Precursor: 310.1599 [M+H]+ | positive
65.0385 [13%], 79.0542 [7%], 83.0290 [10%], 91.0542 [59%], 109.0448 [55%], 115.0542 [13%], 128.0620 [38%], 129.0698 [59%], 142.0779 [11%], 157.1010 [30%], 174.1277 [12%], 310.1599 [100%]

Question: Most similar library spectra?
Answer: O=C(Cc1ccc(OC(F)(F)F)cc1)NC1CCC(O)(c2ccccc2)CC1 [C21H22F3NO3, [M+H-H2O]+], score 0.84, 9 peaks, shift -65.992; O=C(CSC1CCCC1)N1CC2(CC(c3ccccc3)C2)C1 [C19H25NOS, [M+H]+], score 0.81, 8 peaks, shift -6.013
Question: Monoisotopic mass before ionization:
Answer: 309.1529
Question: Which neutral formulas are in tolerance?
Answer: C20H20FNO (-0.9 ppm), C12H24FN3O3S (+1.2 ppm), C15H20F5N (+3.3 ppm); 15 CHNOPSFCl formulas within 5 ppm
Question: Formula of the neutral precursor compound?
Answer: C20H20FNO
Question: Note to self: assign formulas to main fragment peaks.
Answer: 129.0698 C10H9+, 109.0448 C7H6F+, 91.0542 C7H7+
Question: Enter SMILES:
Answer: O=C(Cc1ccc(F)cc1)N1CC2(CC(c3ccccc3)C2)C1
Question: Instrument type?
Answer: Orbitrap ID-X, MSn scans merged into one pseudo-MS2
Question: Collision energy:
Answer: stepped or merged NCE 20/30/40/60
